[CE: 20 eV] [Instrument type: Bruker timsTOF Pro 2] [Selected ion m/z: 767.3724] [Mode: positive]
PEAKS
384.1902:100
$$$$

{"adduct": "[2M+H]+", "neutral_mass": "383.1821", "formula": "C19H24F3N3O2"}
